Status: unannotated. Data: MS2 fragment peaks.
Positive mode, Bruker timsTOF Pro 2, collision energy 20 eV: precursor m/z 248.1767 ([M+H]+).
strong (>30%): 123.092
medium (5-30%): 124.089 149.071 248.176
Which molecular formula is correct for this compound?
C14H21N3O
Compound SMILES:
CCC1(CNC(=O)Nc2c(C)cncc2C)CC1
Give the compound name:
1-(3,5-dimethylpyridin-4-yl)-3-[(1-ethylcyclopropyl)methyl]urea
